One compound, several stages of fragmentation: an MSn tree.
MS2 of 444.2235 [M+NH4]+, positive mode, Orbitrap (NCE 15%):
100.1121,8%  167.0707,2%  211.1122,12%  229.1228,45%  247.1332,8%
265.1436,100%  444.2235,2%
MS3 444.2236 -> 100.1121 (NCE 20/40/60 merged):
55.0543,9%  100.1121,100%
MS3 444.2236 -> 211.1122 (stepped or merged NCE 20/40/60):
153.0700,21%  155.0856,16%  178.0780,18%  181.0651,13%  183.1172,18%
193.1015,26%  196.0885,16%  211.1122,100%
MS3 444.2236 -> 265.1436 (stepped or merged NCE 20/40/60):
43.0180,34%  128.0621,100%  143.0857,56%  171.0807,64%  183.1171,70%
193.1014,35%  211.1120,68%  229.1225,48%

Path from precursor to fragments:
C21H34NO9+ -(C6H19NO8)-> C15H15O+
C21H34NO9+ -(C6H13NO5)-> C15H21O4+
{"formula": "C21H30O9", "class": "Lipids and lipid-like molecules > Prenol lipids > Terpene lactones", "np_class": "Terpenoids / Sesquiterpenoids / Guaiane sesquiterpenoids", "smiles": "C=C1C(=O)OC2C1CCC(C)(O)C1CC(OC3OC(CO)C(O)C(O)C3O)C(=C)C21"}
